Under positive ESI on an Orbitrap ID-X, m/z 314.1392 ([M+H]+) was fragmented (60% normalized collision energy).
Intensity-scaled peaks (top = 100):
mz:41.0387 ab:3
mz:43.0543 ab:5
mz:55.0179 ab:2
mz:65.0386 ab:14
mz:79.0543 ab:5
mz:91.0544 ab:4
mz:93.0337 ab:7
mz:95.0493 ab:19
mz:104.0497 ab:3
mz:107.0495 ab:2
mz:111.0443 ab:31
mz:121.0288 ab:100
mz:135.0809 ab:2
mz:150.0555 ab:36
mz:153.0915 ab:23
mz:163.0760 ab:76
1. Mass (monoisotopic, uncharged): 313.1314
2. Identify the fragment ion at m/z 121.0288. C7H5O2+
3. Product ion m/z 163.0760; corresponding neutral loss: C8H9NO2
4. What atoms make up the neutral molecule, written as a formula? C18H19NO4
5. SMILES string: c12cc(NC(=O)c3cccc(OCCC)c3)ccc1OCCO2
